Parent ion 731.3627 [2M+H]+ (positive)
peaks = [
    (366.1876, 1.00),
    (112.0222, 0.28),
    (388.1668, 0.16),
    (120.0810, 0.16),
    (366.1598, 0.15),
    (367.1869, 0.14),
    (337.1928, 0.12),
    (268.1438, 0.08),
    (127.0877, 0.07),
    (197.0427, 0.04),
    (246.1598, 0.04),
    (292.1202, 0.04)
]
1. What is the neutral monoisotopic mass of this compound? 365.1773
2. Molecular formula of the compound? C18H27N3O3S
3. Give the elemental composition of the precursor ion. C36H55N6O6S2+
4. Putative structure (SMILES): CC(C)(C)S(=O)(=O)N1CCC(NC(=O)N2Cc3ccccc3C2)CC1
5. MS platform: Bruker timsTOF Pro 2
6. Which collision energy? 20/40/60 eV combined
7. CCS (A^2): 257.7
